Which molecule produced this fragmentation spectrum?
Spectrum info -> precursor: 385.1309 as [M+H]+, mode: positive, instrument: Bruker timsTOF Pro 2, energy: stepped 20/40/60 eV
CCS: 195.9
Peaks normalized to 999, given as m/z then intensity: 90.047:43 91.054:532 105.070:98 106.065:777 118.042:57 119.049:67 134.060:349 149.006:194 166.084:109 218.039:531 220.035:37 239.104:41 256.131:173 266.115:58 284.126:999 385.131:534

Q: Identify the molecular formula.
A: C17H19F3N4OS
Q: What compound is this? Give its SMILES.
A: O=C(NC1CCCC(C(F)(F)F)C1)c1ccc(CSc2nnc[nH]2)cc1
